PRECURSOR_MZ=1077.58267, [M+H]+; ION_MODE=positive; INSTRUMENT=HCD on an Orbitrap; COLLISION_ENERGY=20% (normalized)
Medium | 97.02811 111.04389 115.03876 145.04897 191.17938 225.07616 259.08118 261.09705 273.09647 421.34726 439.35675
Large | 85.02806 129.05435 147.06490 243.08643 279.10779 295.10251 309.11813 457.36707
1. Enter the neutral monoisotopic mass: 1076.5767
2. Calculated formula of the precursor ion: C53H89O22+
3. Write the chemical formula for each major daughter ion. 309.11813 C12H21O9+; 279.10779 C11H19O8+; 129.05435 C6H9O3+
4. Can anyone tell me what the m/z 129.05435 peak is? C6H9O3+
5. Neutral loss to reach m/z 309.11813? C41H68O13
6. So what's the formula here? C53H88O22
7. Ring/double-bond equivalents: 10
8. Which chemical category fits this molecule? Triterpenoids
9. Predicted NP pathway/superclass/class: Terpenoids; Triterpenoids; Oleanane triterpenoids
10. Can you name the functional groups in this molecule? alcohol; glycoside
11. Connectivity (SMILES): CC1OC(OC2C(OC3COC(OC4CCC5(C)C(CCC6(C)C5CCC57OCC8(CCC(C)(CO)CC85)C(O)CC67C)C4(C)C)C(OC4OC(CO)C(O)C(O)C4O)C3O)OC(CO)C(O)C2O)C(O)C(O)C1O
12. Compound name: ardisicrenoside A
